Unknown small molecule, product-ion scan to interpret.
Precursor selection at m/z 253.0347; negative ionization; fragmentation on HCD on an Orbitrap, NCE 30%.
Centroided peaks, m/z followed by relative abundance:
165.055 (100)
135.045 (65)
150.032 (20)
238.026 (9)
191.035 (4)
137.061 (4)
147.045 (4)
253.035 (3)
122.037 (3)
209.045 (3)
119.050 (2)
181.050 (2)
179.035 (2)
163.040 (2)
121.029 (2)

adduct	[M-H]-
formula	C11H10O7
groups	carboxylic acid, lactone, phenol, alcohol, methoxy, benzene ring
smiles	COc1c(C)c(O)c(C(=O)O)c2c1C(=O)OC2O
name	(+/-)-strobide B
